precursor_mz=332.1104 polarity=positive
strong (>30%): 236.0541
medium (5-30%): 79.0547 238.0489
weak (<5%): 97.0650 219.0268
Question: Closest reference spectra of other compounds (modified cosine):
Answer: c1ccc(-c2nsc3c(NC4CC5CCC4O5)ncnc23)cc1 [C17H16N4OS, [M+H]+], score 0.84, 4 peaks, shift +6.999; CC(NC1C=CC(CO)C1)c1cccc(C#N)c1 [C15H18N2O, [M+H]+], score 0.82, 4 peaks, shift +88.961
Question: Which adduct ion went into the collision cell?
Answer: [M+H]+
Question: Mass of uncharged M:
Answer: 331.1042
Question: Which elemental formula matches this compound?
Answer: C18H18FNO2S
Question: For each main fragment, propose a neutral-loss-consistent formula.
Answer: 236.0541 C12H11FNOS+; 79.0547 C6H7+
Question: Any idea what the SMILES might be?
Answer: Cc1sc(C(=O)NC2C=CC(CO)C2)cc1-c1ccc(F)cc1
Question: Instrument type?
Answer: Bruker timsTOF Pro 2
Question: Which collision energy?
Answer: 20 eV
Question: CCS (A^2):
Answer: 182.1
